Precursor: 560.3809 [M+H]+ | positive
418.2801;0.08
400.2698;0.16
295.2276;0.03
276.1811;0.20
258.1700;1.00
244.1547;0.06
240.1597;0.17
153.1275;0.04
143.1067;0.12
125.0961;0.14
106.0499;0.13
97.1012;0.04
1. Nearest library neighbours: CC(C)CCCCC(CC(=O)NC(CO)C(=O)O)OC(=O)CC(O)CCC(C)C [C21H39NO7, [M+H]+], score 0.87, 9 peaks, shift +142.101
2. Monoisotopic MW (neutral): 559.3720
3. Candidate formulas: C29H55FN3O2PS (-0.1 ppm), C29H53NO9 (+2.8 ppm), C21H54N9O4PS (-3.7 ppm); 58 CHNOPSFCl formulas within 5 ppm
4. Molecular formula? C29H53NO9
5. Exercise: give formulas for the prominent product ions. 400.2698 C21H38NO6+; 276.1811 C13H26NO5+; 258.1700 C13H24NO4+; 240.1597 C13H22NO3+; 125.0961 C8H13O+
6. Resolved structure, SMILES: CC(C)CCCCC(CC(=O)NC(CO)C(=O)O)OC(=O)CC(CCC(C)C)OC(=O)CC(O)CCC(C)C
7. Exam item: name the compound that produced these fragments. 3-hydroxy-2-[3-[3-(3-hydroxy-6-methylheptanoyl)oxy-6-methylheptanoyl]oxy-8-methylnonanoyl]amino]propanoic acid
8. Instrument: Orbitrap ID-X
9. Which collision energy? NCE 20
